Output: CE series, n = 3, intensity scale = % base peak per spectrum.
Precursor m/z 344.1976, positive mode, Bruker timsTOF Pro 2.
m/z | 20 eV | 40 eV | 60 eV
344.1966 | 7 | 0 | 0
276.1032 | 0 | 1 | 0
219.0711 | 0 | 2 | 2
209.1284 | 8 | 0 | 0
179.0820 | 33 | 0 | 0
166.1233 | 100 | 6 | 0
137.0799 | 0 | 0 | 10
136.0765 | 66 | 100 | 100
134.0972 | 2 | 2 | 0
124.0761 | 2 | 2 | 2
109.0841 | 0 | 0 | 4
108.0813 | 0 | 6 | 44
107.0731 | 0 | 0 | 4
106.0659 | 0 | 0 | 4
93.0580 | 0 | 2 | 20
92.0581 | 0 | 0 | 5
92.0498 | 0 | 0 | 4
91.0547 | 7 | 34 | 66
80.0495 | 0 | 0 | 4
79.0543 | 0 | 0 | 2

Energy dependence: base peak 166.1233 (C10H16NO+) at low CE -> 136.0765 (C8H10NO+) at high CE.
{"adduct": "[M+H]+", "formula": "C19H25N3O3", "smiles": "c1ccc(CN(CCOC)C(=O)NCc2c(C)cc(C)[nH]c2=O)cc1"}
